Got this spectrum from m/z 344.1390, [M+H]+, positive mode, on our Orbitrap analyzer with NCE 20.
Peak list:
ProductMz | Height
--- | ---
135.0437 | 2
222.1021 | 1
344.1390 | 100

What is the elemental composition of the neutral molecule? C21H17N3O2. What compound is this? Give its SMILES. c1cc(NCc2ccc3c(c2)OCO3)cc(-c2nc3ccccc3[nH]2)c1.
